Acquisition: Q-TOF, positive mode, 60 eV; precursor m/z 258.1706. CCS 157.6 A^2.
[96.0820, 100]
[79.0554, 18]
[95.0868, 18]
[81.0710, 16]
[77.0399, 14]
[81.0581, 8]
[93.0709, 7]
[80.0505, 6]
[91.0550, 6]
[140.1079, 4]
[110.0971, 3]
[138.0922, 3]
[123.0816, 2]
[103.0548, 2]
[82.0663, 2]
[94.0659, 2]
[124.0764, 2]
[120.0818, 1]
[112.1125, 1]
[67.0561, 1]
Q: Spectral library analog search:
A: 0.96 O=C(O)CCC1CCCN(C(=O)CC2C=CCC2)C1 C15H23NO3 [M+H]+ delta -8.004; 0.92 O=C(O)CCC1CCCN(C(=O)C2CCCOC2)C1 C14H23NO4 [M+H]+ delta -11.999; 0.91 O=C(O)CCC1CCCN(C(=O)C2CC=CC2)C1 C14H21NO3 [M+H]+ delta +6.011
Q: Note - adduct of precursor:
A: [M+H]+
Q: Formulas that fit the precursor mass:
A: C13H23NO4 (+2.4 ppm), C14H19N5 (-2.8 ppm), C11H20FN5O (-7.3 ppm), C14H24FNS (+7.7 ppm), C13H24ClN3 (-9.9 ppm)
Q: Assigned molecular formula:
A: C13H23NO4
Q: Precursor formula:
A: C13H24NO4+
Q: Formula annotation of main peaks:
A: 96.0820 C6H10N+; 95.0868 C7H11+; 81.0710 C6H9+; 79.0554 C6H7+; 77.0399 C6H5+
Q: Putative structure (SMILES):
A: COC(C)CC(=O)N1CCCC(CCC(=O)O)C1
